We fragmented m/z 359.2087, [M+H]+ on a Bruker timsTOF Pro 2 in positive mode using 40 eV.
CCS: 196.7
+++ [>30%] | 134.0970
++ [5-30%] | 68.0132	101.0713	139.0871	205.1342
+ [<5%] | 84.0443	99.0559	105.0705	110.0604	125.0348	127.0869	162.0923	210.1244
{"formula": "C19H26N4O3", "smiles": "Cc1cccc(NC(=O)CN(C)CC(=O)Nc2cc(C(C)C)no2)c1C", "name": "2-({[(2,3-dimethylphenyl)carbamoyl]methyl}(methyl)amino)-N-[3-(propan-2-yl)-1,2-oxazol-5-yl]acetamide"}
